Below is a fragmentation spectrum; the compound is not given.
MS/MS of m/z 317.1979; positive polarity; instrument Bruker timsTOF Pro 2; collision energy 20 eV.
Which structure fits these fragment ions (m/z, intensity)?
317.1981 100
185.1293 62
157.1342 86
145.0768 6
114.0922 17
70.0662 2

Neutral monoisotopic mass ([M+H]+): 317.1979 - 1.0073 = 316.1906 Da
10 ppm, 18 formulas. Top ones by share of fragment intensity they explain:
C10H24N10S 0.0 ppm, 97%
C8H26FN8O2P +1.9 ppm, 100%
C17H24N4O2 +2.2 ppm, 100%
Tied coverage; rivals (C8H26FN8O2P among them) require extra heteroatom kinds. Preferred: C17H24N4O2, +2.2 ppm, RDBE 8.
Fragment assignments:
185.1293 C9H17N2O2+, loss of C8H8N2
157.1342 C8H17N2O+, loss of C9H8N2O
145.0768 C9H9N2+, loss of C8H16N2O2
114.0922 C6H12NO+, loss of C11H13N3O
Structure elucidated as C(CN1CCCN(Cc2cnc3ccc(C)cn23)CC1=O)OC; its formula is C17H24N4O2.
